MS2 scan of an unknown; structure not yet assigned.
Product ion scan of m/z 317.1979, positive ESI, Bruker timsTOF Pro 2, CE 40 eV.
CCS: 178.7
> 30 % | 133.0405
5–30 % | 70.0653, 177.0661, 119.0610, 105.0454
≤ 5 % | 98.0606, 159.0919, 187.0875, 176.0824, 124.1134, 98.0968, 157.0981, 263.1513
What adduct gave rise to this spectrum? [M+H]+
Elemental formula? C17H24N4O2
Translate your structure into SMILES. CN(CC1CC1)CC1CN(C(=O)c2cc(C#N)cn2C)CCO1
